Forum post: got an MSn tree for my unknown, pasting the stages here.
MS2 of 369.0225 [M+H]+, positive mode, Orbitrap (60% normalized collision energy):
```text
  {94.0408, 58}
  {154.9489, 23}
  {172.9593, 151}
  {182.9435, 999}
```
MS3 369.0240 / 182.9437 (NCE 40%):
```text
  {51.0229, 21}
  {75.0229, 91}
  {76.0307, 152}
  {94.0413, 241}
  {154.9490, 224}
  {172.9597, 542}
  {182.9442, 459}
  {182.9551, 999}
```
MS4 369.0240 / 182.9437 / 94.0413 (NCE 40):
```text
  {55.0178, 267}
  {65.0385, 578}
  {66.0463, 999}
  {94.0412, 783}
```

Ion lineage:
C18H14BrN2O2+, minus C11H10N2O gives C7H4BrO+
Q: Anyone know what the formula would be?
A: C18H13BrN2O2
Q: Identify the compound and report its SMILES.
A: O=C(c1ccc(Br)cc1)N1CCc2cc(-c3ccno3)ccc21
Q: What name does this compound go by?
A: 1-(4-BROMOBENZOYL)-5-(1,2-OXAZOL-5-YL)-2,3-DIHYDRO-1H-INDOLE
